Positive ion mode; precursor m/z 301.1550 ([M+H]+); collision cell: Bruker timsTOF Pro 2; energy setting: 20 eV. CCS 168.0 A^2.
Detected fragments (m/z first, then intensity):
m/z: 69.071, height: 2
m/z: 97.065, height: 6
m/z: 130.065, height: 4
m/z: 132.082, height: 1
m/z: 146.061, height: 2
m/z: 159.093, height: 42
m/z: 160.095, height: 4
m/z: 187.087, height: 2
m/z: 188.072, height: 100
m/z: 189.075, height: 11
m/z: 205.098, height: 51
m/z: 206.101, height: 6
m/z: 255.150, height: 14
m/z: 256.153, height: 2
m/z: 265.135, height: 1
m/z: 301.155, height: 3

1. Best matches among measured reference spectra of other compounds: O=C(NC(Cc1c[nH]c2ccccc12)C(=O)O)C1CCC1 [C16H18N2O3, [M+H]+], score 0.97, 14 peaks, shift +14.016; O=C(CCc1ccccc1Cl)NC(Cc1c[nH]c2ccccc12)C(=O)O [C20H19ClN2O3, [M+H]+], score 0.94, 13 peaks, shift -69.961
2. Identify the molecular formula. C17H20N2O3
3. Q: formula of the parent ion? C17H21N2O3+
4. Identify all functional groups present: carboxylic acid, amide, benzene ring, indole
5. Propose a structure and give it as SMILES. c1cccc2c(CC(NC(=O)C3CCCC3)C(=O)O)c[nH]c12
